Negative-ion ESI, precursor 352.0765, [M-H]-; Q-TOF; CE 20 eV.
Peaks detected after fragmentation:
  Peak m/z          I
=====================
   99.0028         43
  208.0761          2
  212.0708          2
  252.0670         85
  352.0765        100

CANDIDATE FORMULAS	C18H15N3O3S (+1.0 ppm), C16H17F2N3S2 (+1.6 ppm), C15H16FN3O4S (-2.2 ppm), C9H21ClFN3O6S (+4.0 ppm); 104 CHNOPSFCl formulas within 10 ppm
FORMULA	C18H15N3O3S
FRAGMENTS	252.0670 C15H10NO3-, 99.0028 C3H3N2S-
SMILES	O=C(CNC(=O)c1ccc(Oc2ccccc2)cc1)Nc1nccs1
